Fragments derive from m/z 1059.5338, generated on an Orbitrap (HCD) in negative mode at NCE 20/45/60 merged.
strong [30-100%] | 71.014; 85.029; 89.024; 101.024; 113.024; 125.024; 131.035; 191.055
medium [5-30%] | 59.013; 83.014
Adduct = [M-H]-
Neutral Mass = 1060.5454
Formula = C52H84O22
Groups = carboxylic acid, alcohol, glycoside
Smiles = CC1(C)CCC2(C(=O)O)C(O)CC3(C)C(=CCC4C5(C)CCC(OC6OC(COC7OCC(O)C(O)C7OC7OCC(O)C(O)C7O)C(O)C(O)C6OC6OC(CO)C(O)C(O)C6O)C(C)(C)C5CCC43C)C2C1
